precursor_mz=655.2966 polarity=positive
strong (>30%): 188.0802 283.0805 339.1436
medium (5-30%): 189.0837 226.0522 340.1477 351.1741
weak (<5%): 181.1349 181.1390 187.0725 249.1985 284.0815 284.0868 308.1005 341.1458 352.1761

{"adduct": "[2M+Na]+", "neutral_mass": "316.1535", "formula": "C16H20N4O3", "precursor_ion": "C32H40N8NaO6+", "smiles": "CCC(C)c1cc(C(=O)Nc2cccc(NC(=O)NC)c2)on1", "instrument": "Bruker timsTOF Pro 2", "collision_energy": "60 eV", "ccs": "253.5"}
